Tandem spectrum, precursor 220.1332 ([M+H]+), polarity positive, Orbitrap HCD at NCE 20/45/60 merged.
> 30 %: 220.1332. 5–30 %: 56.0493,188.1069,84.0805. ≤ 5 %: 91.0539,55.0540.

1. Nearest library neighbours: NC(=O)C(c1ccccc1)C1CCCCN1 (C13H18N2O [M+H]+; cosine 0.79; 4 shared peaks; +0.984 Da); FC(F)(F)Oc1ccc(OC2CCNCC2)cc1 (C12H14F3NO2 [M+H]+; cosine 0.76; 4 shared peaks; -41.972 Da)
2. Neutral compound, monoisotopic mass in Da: 219.1259
3. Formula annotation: C13H17NO2
4. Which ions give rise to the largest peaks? 188.1069 C12H14NO+, 84.0805 C5H10N+, 56.0493 C3H6N+
5. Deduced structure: COC(=O)c1cccc(C2CCNCC2)c1
